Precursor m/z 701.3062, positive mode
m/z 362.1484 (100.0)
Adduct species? [2M+Na]+. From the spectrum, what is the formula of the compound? C19H21N3O3. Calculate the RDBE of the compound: 11. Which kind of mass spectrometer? Bruker timsTOF Pro 2. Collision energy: 40 eV. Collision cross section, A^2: 257.8.
